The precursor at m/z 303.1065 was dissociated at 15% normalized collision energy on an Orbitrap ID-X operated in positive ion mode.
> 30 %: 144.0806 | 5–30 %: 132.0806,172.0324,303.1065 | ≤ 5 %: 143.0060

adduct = [M+H]+
neutral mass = 302.0986
precursor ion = C17H17ClFN2+
fragments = 172.0324 C8H8ClFN+; 144.0806 C10H10N+; 132.0806 C9H10N+
formula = C17H16ClFN2
rdbe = 10
groups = secondary amine; benzene ring; indole; aryl fluoride; aryl chloride
smiles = c1ccc2c(CCNCc3c(F)cccc3Cl)c[nH]c2c1
